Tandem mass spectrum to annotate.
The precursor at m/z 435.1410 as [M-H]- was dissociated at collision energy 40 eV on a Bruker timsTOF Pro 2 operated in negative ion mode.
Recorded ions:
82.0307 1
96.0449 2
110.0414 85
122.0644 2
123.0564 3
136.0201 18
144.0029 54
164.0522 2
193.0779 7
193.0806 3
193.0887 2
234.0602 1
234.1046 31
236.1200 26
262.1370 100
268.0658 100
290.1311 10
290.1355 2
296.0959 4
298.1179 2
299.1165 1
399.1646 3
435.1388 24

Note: [M-H]- assumed; M = 435.1410 + 1.0073 = 436.1483 Da.
Elemental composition C21H23ClF2N4O2 (+1.2 ppm, RDBE 11), picked from 234 formulas within 10 ppm.
Identify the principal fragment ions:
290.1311 C15H17FN3O2-, loss of C6H5ClFN
268.0658 C12H12ClFN3O-, loss of C9H10FNO
236.1200 C12H15FN3O-, loss of C9H7ClFNO
234.1046 C12H13FN3O-, loss of C9H9ClFNO
193.0779 C10H10FN2O-, loss of C11H12ClFN2O
136.0201 C7H3FNO-, loss of C14H19ClFN3O
123.0564 C6H7N2O-, loss of C15H15ClF2N2O
110.0414 C6H5FN-, loss of C15H17ClFN3O2
Putative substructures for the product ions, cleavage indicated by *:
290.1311 *C(=O)C(C)N1CCN(CC(=O)Nc2cccc(F)c2)CC1
268.0658 *C(C(=O)Nc1ccc(F)cc1Cl)N1CCN(*)CC1
236.1200 *N1CCN(CC(=O)Nc2cccc(F)c2)CC1
234.1046 *N1CCN(CC(=O)Nc2cccc(F)c2)CC1
Final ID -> CC(C(=O)Nc1ccc(F)cc1Cl)N1CCN(CC(=O)Nc2cccc(F)c2)CC1 | C21H23ClF2N4O2
